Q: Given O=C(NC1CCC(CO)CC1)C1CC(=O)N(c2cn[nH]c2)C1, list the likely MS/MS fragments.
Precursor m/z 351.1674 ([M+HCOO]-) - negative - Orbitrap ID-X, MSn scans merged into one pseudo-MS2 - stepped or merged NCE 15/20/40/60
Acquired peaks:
| m/z | rel. int. |
|---|---|
| 41.998 | 82 |
| 44.998 | 999 |
| 67.030 | 36 |
| 70.030 | 143 |
| 94.041 | 757 |
| 98.025 | 205 |
| 108.020 | 95 |
| 164.108 | 97 |
| 182.119 | 135 |
| 210.114 | 592 |
| 305.162 | 614 |
| 351.168 | 20 |
